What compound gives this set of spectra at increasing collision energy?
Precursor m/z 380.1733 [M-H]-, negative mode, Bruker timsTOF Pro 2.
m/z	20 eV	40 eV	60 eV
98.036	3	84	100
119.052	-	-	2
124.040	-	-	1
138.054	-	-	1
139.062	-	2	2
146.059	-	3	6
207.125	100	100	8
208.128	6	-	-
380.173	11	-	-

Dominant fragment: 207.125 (C10H15N4O-) at low energy, 98.036 (C3H4N3O-) at high energy.
FRAGMENTS: 207.125 C10H15N4O-; 98.036 C3H4N3O-
FORMULA: C20H23N5O3
SMILES: Cn1c(C2C(C3CC3)CCN2C(=O)NCc2cc3ccccc3o2)n[nH]c1=O
